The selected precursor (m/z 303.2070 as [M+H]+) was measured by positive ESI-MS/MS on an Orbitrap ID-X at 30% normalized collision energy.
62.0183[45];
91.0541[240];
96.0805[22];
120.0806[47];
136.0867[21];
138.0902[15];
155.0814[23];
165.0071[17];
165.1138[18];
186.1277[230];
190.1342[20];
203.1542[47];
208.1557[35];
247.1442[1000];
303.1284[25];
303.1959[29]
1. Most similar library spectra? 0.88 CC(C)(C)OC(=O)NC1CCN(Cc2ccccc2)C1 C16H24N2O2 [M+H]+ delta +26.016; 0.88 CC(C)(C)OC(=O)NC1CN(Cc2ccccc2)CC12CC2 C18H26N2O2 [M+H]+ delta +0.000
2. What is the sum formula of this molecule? C18H26N2O2
3. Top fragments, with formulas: 247.1442 C14H19N2O2+, 203.1542 C13H19N2+, 186.1277 C13H16N+, 120.0806 C8H10N+, 91.0541 C7H7+
4. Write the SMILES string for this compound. CC(C)(C)OC(=O)N1CCCC12CN(Cc1ccccc1)C2
5. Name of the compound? tert-butyl 2-benzyl-2,5-diazaspiro[3.4]octane-5-carboxylate
